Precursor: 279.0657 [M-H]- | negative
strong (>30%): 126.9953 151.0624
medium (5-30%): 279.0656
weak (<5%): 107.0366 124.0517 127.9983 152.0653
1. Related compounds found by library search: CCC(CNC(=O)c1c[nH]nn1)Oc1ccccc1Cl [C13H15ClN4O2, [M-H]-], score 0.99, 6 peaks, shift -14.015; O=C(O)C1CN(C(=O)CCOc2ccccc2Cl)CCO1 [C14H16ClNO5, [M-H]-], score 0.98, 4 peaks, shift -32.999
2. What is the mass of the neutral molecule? 280.0727
3. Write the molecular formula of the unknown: C12H13ClN4O2
4. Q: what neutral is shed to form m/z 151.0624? C6H5ClO
5. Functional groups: amide; benzene ring; aryl chloride
6. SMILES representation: CC(CNC(=O)c1c[nH]nn1)Oc1ccc(Cl)cc1
7. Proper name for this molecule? N-[2-(4-chlorophenoxy)propyl]-1H-1,2,3-triazole-4-carboxamide
8. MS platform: Bruker timsTOF Pro 2
9. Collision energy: 20 eV
10. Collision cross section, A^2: 169.6
